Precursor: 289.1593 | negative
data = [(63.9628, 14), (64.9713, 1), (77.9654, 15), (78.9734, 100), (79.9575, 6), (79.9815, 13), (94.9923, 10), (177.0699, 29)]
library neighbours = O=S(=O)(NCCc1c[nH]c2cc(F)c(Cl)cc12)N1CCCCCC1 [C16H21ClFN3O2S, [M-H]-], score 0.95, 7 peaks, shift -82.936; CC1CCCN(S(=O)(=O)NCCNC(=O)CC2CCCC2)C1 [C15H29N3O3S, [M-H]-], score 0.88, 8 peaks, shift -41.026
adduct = [M-H]-
neutral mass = 290.1664
candidate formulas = C13H26N2O3S (+0.6 ppm), C16H22F4 (+2.8 ppm), C14H19FN6 (+3.6 ppm), C18H23FO2 (-5.6 ppm), C11H23FN6S (-8.0 ppm); 15 CHNOPSFCl formulas within 10 ppm
formula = C13H26N2O3S
groups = alcohol, sulfonamide
smiles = CC1(CO)CCCC1NS(=O)(=O)N1CCCCCC1
name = N-[2-(hydroxymethyl)-2-methylcyclopentyl]azepane-1-sulfonamide
instrument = Bruker timsTOF Pro 2
collision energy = 60 eV
ccs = 167.4
